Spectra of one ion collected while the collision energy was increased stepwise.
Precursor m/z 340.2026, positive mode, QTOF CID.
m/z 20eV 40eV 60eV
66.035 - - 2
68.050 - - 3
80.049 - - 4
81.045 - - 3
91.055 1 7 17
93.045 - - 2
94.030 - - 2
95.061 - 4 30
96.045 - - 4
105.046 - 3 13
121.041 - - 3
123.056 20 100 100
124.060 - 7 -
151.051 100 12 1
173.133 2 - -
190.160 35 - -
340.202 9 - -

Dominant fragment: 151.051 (C7H7N2O2+) at low energy, 123.056 (C6H7N2O+) at high energy.
1. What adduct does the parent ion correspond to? [M+H]+
2. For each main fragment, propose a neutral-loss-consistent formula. 190.160 C13H20N+, 151.051 C7H7N2O2+, 123.056 C6H7N2O+, 105.046 C6H5N2+, 95.061 C5H7N2+, 91.055 C7H7+
3. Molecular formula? C20H25N3O2
4. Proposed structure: c1cccc(CC2(CNC(=O)Cn3nc(C)ccc3=O)CCCC2)c1
5. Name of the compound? N-[(1-benzylcyclopentyl)methyl]-2-(3-methyl-6-oxo-1,6-dihydropyridazin-1-yl)acetamide
